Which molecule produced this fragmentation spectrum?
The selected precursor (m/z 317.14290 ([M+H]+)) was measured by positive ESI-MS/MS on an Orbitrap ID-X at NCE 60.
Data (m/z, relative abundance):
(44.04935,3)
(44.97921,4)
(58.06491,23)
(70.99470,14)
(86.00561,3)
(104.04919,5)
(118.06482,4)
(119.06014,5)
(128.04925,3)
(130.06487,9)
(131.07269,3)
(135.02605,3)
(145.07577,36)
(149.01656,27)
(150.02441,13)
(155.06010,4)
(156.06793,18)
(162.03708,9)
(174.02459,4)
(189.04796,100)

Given [M+H]+, one obtains M = 317.14290 - 1.0073 = 316.1356 Da.
Of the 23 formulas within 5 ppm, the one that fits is C16H20N4OS (-0.5 ppm, RDBE 9).
Can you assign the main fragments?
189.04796 C10H9N2S+, loss of C6H12N2O
174.02459 C9H6N2S+, loss of C7H15N2O
150.02441 C7H6N2S+, loss of C9H15N2O
149.01656 C7H5N2S+, loss of C9H16N2O
86.00561 C3H4NS+, loss of C13H17N3O
58.06491 C3H8N+, loss of C13H13N3OS
Everything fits CN1CCC(N(C)Cc2csc(Nc3ccccc3)n2)C1=O, a C16H20N4OS molecule.
